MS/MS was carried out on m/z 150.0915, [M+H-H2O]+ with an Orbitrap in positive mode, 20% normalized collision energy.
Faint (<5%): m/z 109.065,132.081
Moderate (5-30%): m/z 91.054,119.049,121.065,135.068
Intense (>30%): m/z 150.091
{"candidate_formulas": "C9H13NO2 (+1.0 ppm)", "formula": "C9H13NO2", "rdbe": "4", "class": "Phenols / 1-hydroxy-2-unsubstituted benzenoids", "smiles": "c1cc(C(O)CNC)ccc1O", "name": "(-)-Synephrine", "main_family": "Rutaceae"}
